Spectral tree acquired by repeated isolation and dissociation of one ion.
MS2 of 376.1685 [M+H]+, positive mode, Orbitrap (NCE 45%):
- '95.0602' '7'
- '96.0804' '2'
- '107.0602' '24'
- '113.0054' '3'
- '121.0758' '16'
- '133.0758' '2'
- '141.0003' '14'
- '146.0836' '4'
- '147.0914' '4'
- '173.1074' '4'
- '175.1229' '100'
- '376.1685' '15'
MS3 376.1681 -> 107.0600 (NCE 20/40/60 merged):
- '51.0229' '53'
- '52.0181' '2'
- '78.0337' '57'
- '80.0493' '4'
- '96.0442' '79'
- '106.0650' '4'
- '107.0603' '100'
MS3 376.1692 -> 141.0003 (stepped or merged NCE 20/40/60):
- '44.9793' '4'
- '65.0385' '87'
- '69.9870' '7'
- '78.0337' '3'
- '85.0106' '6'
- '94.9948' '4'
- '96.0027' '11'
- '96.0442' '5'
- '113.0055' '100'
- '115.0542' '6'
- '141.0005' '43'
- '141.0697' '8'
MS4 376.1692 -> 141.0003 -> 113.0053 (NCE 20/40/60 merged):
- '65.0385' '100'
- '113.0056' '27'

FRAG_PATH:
C19H26N3O3S+ -(C13H19NO3S)-> C6H7N2+
C19H26N3O3S+ -(C13H21N3O)-> C6H5O2S+ -(CO)-> C5H5OS+
{"formula": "C19H25N3O3S", "smiles": "CCOc1ccccc1S(=O)(=O)NCC1CCN(c2ccccn2)CC1"}
